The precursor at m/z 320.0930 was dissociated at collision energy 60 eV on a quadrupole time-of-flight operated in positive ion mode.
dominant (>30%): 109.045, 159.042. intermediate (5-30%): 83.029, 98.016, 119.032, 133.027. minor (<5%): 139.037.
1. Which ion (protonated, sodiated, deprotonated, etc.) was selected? [M+H-H2O]+
2. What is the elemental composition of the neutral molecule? C14H18F3NO3S
3. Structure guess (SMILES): O=S(=O)(Cc1cccc(C(F)(F)F)c1)NC1CCCCC1O
4. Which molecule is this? N-[(1S,2S)-2-hydroxycyclohexyl]-1-[3-(trifluoromethyl)phenyl]methanesulfonamide
